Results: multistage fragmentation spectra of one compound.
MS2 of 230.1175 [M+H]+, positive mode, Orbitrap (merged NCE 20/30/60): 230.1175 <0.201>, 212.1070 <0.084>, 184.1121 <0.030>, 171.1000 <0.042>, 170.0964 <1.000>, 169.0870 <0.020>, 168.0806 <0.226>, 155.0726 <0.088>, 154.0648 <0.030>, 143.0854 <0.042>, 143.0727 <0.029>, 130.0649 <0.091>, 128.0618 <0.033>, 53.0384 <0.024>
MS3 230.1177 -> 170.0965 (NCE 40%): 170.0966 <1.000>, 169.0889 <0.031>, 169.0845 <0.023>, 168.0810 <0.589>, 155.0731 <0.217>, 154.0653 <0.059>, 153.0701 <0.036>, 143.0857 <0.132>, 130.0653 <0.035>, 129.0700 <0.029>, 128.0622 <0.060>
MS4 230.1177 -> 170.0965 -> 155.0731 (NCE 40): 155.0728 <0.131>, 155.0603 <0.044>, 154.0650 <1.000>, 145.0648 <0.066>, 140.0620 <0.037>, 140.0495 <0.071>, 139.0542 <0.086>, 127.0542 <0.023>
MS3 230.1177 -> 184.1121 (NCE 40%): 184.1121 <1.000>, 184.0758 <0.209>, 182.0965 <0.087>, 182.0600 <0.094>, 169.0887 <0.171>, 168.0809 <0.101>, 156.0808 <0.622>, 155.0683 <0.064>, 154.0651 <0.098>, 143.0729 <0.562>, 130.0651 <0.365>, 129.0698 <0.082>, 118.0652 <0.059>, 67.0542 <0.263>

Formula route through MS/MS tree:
C14H16NO2+ -(C2H4O2)-> C12H12N+ -(CH3)-> C11H9N+
C14H16NO2+ -(CH2O2)-> C13H14N+
Write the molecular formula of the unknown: C14H15NO2. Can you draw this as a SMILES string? O=C(O)CC1CCCc2c1[nH]c1ccccc21.
